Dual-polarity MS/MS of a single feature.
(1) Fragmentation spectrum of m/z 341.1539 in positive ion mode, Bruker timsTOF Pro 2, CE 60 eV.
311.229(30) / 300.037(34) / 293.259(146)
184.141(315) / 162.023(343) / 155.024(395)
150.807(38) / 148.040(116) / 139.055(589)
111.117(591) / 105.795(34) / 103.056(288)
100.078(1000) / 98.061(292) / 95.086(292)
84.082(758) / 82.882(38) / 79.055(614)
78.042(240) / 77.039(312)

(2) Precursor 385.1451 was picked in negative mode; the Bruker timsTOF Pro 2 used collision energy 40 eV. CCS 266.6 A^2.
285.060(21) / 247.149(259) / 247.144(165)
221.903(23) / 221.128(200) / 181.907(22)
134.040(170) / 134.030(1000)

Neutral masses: 340.1466 from 341.1539 as [M+H]+; 340.1469 from 385.1451 as [M+HCOO]-.
1. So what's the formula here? C16H24N2O4S
2. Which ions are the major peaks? from the [M+H]+ precursor, 162.023 C5H8NO3S+, 100.078 C5H10NO+, 95.086 C7H11+, 79.055 C6H7+, 77.039 C6H5+
3. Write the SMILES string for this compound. CC(C)OCc1cccc(CNC(=O)N2CCS(=O)(=O)CC2)c1
4. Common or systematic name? 1,1-dioxo-N-({3-[(propan-2-yloxy)methyl]phenyl}methyl)-1lambda6-thiomorpholine-4-carboxamide
